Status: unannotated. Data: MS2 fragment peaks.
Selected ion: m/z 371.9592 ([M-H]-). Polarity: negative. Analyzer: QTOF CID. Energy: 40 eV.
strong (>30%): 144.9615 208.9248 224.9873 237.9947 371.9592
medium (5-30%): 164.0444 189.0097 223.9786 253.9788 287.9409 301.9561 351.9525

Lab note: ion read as [M-H]-, so M = 371.9592 + 1.0073 = 372.9665 Da.
121 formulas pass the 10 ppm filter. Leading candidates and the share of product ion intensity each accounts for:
C11H8Cl2F3N3O2S -0.4 ppm, 100%
C8H11ClF3NO6S2 -1.0 ppm, 100%
C9H10Cl2F4NO4P +1.1 ppm, 100%
C11H10ClF2NO5S2 +2.1 ppm, 100%
C10H10F2NO6PS2 +2.6 ppm, 100%
Fragment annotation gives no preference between C11H8Cl2F3N3O2S and C8H11ClF3NO6S2; C11H8Cl2F3N3O2S is the formula (-0.4 ppm, RDBE 7).
What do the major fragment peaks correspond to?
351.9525 C11H6Cl2F2N3O2S-, loss of hydrogen fluoride (FH)
301.9561 C10H6Cl2N3O2S-, loss of CHF3
287.9409 C9H4Cl2N3O2S-, loss of C2H3F3
208.9248 C6H3Cl2O2S-, loss of C5H4F3N3
164.0444 C5H5F3N3-, loss of C6H2Cl2O2S
144.9615 C6H3Cl2-, loss of C5H4F3N3O2S
Solution: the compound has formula C11H8Cl2F3N3O2S and SMILES O=S(=O)(Nc1ccn(CC(F)(F)F)n1)c1cccc(Cl)c1Cl.
